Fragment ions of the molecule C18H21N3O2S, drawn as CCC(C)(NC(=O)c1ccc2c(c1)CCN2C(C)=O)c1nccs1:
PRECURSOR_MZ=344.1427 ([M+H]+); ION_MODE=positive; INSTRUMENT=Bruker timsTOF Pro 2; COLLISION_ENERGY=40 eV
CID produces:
masses = [98.0065,118.0658,125.0297,140.0535,146.0609,147.1176,188.0712]
heights = [3.2,6.8,2.0,30.2,100.0,11.0,56.8]
ann = ["","C8H8N+","C6H7NS+","C7H10NS+","C9H8NO+","","C11H10NO2+"]
Collision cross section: 183.8
